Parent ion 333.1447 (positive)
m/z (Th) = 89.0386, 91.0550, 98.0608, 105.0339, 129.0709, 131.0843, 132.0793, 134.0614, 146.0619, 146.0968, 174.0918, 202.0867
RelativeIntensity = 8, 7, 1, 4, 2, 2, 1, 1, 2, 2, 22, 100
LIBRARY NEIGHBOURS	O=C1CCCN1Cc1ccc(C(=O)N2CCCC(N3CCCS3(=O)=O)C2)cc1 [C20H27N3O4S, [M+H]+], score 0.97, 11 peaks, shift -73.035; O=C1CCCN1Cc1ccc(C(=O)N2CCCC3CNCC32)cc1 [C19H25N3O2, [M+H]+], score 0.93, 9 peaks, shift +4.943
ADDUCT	[M+H]+
FORMULA	C17H20N2O5
PRECURSOR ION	C17H21N2O5+
FRAGMENTS	202.0867 C12H12NO2+, 174.0918 C11H12NO+, 105.0339 C7H5O+, 91.0550 C7H7+, 89.0386 C7H5+
DIAGNOSTIC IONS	105.0339 = benzoyl; 91.0550 = benzyl/tropylium
SMILES	O=C(O)C1COCCN1C(=O)c1ccc(CN2CCCC2=O)cc1
NAME	4-{4-[(2-oxopyrrolidin-1-yl)methyl]benzoyl}morpholine-3-carboxylic acid
INSTRUMENT	Bruker timsTOF Pro 2
COLLISION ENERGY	40 eV
CCS	181.3
